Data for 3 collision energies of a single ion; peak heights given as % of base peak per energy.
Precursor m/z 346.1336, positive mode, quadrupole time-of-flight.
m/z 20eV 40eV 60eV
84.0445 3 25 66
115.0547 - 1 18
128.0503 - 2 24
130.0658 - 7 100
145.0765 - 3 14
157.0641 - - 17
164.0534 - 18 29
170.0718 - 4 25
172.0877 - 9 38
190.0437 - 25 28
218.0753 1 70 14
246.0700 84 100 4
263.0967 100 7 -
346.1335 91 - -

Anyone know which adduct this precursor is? [M+H]+
Fragment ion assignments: 263.0967 C12H15N4OS+; 246.0700 C12H12N3OS+; 218.0753 C11H12N3S+; 190.0437 C9H8N3S+; 172.0877 C10H10N3+; 170.0718 C10H8N3+; 84.0445 C4H6NO+
What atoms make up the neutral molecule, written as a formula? C16H19N5O2S
Structure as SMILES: CCc1ccccc1-n1cnnc1SCC(=O)NC1CNC(=O)C1
Annotated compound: 2-{[4-(2-ethylphenyl)-4H-1,2,4-triazol-3-yl]sulfanyl}-N-(5-oxopyrrolidin-3-yl)acetamide
